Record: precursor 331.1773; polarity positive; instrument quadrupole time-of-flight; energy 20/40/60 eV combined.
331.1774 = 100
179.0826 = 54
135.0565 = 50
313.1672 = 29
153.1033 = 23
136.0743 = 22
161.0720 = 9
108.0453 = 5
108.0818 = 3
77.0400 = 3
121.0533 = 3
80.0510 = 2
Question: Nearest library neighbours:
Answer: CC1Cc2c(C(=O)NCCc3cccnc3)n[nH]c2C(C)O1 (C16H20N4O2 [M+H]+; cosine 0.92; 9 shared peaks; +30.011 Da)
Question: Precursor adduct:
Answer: [M+H]+
Question: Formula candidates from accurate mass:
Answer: C10H28ClN6O2P (+0.1 ppm), C10H22N10OS (+0.4 ppm), C17H22N4O3 (+2.5 ppm), C16H27ClN2O3 (-3.0 ppm), C11H27ClN4O5 (+9.2 ppm); 39 CHNOPSFCl formulas within 10 ppm
Question: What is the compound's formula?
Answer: C17H22N4O3
Question: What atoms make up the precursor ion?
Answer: C17H23N4O3+
Question: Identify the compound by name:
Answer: rac-(5R,7S)-N-[2-(6-methoxypyridin-3-yl)ethyl]-5,7-dimethyl-1H,4H,5H,7H-pyrano[3,4-c]pyrazole-3-carboxamide
Question: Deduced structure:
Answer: COc1ccc(CCNC(=O)c2n[nH]c3c2CC(C)OC3C)cn1
